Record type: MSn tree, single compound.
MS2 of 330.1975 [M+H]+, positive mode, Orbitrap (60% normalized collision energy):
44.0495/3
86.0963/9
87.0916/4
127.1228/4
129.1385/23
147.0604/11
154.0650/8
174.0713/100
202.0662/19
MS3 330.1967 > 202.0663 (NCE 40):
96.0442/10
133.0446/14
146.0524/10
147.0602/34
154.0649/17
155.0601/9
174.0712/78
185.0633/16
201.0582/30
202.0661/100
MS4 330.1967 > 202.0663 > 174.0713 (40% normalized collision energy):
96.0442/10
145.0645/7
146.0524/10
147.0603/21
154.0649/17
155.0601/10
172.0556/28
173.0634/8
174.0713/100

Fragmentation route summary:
C19H25FN3O+ -(C7H16N2)-> C12H9FNO+ -(CO)-> C11H9FN+
Formula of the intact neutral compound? C19H24FN3O
Best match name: 2-[1-(4-FLUOROPHENYL)-1H-PYRROL-2-YL]-1-(4-PROPYLPIPERAZIN-1-YL)ETHAN-1-ONE
Structure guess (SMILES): CCCN1CCN(C(=O)Cc2cccn2-c2ccc(F)cc2)CC1
